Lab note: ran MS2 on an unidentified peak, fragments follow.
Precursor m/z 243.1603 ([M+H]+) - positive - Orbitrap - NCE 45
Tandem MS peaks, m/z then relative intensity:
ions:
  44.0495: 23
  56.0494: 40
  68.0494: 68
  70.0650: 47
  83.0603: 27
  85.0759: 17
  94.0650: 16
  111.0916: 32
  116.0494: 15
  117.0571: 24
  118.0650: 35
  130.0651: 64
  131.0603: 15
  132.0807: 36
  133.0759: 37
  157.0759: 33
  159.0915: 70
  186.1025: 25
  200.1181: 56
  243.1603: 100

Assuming [M+H]+, what neutral mass results? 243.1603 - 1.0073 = 242.1530 Da.
The 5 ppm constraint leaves C14H18N4 alone (-0.5 ppm, RDBE 8).
Top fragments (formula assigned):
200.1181 C12H14N3+, loss of C2H5N
159.0915 C10H11N2+, loss of C4H8N2
157.0759 C10H9N2+, loss of C4H10N2
133.0759 C8H9N2+, loss of C6H10N2
70.0650 C4H8N+, loss of C10H11N3
68.0494 C4H6N+, loss of C10H13N3
56.0494 C3H6N+, loss of C11H13N3
Spectrum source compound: Cc1cc(N2CCNCC2)n(-c2ccccc2)n1, C14H18N4.
